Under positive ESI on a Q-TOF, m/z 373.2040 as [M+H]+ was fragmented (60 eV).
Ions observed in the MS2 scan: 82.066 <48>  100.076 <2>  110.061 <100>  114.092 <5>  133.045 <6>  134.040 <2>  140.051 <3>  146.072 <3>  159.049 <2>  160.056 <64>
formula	C20H25FN4O2
smiles	O=C1CC(NCc2cc(F)cc3cccnc23)CN1CCN1CCOCC1
